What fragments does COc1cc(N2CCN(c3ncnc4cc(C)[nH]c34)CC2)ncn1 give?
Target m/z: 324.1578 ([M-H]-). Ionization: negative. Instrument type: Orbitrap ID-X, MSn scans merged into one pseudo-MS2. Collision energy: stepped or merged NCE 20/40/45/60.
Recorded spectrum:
mz,intensity
173.0830,100
109.0281,76
199.0987,61
105.0458,53
324.1575,49
124.0513,47
65.9984,17
130.0410,14
